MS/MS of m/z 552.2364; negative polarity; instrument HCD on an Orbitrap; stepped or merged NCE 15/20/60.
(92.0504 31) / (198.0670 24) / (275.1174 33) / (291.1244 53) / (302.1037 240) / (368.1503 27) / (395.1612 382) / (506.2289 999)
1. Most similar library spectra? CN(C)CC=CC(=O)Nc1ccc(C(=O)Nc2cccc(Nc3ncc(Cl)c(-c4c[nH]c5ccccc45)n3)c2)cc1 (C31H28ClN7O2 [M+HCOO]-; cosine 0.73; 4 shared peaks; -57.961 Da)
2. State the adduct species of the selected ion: [M+HCOO]-
3. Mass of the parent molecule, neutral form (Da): 507.2383
4. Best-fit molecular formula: C29H29N7O2
5. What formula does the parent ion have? C30H30N7O4-
6. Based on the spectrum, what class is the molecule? Anilides
7. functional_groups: amide, tertiary amine, aniline nitrogen, benzene ring, pyridine, pyrimidine
8. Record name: JNK-IN-8
9. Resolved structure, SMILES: Cc1cc(NC(=O)c2cccc(NC(=O)C=CCN(C)C)c2)ccc1Nc1nccc(-c2cccnc2)n1
